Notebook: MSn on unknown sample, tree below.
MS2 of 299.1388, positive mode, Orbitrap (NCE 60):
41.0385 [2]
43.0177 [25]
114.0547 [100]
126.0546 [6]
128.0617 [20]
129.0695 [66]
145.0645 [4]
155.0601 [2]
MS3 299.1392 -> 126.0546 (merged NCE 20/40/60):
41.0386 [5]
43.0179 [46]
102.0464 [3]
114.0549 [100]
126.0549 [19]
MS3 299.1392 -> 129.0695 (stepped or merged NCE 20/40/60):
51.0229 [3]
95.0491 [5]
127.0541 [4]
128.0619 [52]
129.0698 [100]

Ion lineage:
C17H19N2O3+ -(C11H11NO)-> C6H8NO2+
C17H19N2O3+ -(C7H10N2O3)-> C10H9+
- Precursor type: [M+H]+
- So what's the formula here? C17H18N2O3
- What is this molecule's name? 1-{11-azatricyclo[6.2.1.0,2,7]undeca-2,4,6-trien-11-yl}-2-[(5-methyl-1,2-oxazol-3-yl)methoxy]ethan-1-one
- Which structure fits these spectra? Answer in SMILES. Cc1cc(COCC(=O)N2C3CCC2c2ccccc23)no1
